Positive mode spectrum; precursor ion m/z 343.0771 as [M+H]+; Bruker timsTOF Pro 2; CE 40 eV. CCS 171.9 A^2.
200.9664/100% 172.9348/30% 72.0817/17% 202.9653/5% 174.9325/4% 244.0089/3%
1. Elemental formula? C13H19BrN4O2
2. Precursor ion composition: C13H20BrN4O2+
3. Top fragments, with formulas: 200.9664 C6H6BrN2O+; 172.9348 C4H2BrN2O+; 72.0817 C4H10N+
4. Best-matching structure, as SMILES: Brc1cnn(CC)c1C(=O)NC(C)C(=O)N1CCCC1
